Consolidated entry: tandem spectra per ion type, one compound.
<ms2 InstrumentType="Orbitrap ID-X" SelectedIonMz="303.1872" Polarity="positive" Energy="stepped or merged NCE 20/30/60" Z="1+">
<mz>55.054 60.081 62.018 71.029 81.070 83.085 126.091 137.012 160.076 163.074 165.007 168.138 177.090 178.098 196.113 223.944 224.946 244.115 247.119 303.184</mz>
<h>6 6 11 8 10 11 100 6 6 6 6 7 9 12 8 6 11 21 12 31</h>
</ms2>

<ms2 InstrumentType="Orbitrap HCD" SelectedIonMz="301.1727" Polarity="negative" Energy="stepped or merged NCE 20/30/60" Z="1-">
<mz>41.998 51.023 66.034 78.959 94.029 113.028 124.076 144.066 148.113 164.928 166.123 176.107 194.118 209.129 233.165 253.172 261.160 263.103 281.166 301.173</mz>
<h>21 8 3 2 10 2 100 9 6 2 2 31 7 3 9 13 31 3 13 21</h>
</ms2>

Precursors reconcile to 302.1799 from 303.1872 as [M+H]+; 302.1800 from 301.1727 as [M-H]-.
Suggest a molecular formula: C15H24F2N2O2. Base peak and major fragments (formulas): from the [M-H]- precursor, 261.160 C15H21N2O2-; 253.172 C14H22FN2O-; 176.107 C11H14NO-; 124.076 C7H10NO-; 41.998 CNO-. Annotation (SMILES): CC(C)NC(=O)C1CCCC(NC(=O)C2C(C)C2(F)F)C1.
